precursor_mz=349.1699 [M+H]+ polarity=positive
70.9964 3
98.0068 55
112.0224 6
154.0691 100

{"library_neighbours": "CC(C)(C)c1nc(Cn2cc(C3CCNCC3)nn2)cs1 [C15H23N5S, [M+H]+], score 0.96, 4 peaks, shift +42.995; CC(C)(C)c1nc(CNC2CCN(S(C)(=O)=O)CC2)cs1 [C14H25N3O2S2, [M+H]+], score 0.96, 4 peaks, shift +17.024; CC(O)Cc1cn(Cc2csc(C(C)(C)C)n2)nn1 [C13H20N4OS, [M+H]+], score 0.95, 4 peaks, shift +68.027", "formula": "C17H24N4O2S", "precursor_ion": "C17H25N4O2S+", "fragments": "154.0691 C8H12NS+; 98.0068 C4H4NS+", "smiles": "Cc1cc(C(=O)N2CCN(Cc3csc(C(C)(C)C)n3)CC2)on1", "instrument": "Bruker timsTOF Pro 2", "collision_energy": "40 eV", "ccs": "190.5"}
